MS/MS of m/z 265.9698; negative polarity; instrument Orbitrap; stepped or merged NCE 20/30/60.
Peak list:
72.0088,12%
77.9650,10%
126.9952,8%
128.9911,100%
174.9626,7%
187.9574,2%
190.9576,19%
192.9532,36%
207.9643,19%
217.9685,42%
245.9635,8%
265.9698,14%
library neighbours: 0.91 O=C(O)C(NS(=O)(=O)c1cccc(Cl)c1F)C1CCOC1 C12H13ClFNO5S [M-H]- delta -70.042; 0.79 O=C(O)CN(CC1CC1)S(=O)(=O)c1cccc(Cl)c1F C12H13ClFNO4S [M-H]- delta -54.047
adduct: [M-H]-
neutral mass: 266.9768
formula: C8H7ClFNO4S
precursor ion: C8H6ClFNO4S-
fragments: 217.9685 C7H5ClNO3S-; 192.9532 C6H3ClFO2S-; 128.9911 C6H3ClF-
rdbe: 5
groups: carboxylic acid; sulfonamide; benzene ring; aryl fluoride; aryl chloride
smiles: O=C(O)CNS(=O)(=O)c1cc(Cl)ccc1F
